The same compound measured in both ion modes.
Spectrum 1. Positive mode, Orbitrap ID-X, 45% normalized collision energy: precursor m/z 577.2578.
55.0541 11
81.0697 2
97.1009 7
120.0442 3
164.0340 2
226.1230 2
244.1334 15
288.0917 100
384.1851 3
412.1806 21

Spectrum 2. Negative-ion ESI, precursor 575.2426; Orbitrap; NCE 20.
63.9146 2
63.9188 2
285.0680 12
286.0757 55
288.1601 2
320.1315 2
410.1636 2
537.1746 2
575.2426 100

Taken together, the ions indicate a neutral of 576.2505 from 577.2578 as [M+H]+; 576.2499 from 575.2426 as [M-H]-.
- Formula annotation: C30H36N6O4S
- Fragment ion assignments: from the [M-H]- precursor, 286.0757 C13H12N5OS-
- Compound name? IL-15-IN-1
- Give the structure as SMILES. CCOC(=O)c1cccc(NC(=O)CCCCCCCSc2nnc(Cc3nn(C)c(=O)c4ccccc34)n2C)c1
